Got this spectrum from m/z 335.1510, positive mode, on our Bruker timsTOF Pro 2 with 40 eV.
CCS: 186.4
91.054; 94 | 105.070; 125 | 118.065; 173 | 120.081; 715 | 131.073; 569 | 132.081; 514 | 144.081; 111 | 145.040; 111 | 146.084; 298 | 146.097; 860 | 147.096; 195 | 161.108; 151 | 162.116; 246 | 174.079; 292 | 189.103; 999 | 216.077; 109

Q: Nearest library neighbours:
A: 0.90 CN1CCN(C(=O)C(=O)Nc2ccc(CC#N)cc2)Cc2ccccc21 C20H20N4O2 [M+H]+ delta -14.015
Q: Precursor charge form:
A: [M+H]+
Q: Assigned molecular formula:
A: C19H18N4O2
Q: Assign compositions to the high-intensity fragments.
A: 189.103 C11H13N2O+, 146.097 C10H12N+, 132.081 C9H10N+, 131.073 C9H9N+, 120.081 C8H10N+
Q: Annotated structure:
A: CN1CCN(C(=O)C(=O)Nc2cccc(C#N)c2)Cc2ccccc21
Q: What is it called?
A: N-(3-cyanophenyl)-2-(1-methyl-2,3,4,5-tetrahydro-1H-1,4-benzodiazepin-4-yl)-2-oxoacetamide
